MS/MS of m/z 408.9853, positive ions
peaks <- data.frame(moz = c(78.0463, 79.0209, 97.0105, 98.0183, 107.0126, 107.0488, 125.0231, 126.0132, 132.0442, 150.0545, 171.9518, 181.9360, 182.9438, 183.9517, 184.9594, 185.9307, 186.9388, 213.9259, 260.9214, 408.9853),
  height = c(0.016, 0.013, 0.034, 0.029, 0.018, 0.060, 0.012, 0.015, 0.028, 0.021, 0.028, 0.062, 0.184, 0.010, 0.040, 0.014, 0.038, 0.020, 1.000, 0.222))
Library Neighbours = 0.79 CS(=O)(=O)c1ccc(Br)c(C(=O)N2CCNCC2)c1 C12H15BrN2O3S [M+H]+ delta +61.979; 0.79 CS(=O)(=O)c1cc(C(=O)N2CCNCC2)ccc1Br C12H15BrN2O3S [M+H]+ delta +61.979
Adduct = [M+H]+
Formula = C16H13BrN2O4S
Groups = amide; lactam; sulfone; benzene ring; aryl bromide
Smiles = CS(=O)(=O)c1ccc(Br)c(C(=O)Nc2ccc3c(c2)C(=O)NC3)c1
Instrument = Orbitrap ID-X
Collision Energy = stepped or merged NCE 20/45/60
